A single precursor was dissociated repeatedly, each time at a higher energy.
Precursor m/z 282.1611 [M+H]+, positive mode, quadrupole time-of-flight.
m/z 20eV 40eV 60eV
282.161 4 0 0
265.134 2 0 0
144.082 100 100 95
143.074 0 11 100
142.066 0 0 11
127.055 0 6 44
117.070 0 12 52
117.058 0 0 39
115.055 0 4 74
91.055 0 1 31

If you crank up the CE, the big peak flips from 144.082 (C10H10N+) to 143.074 (C10H9N+).
Question: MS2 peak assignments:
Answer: 144.082 C10H10N+, 143.074 C10H9N+, 142.066 C10H8N+, 127.055 C10H7+, 117.058 C8H7N+, 115.055 C9H7+
Question: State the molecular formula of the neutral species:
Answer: C17H19N3O
Question: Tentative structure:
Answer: N#CC1(C(=O)NCCc2c[nH]c3ccccc23)CCCC1
Question: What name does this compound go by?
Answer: 1-cyano-N-[2-(1H-indol-3-yl)ethyl]cyclopentane-1-carboxamide
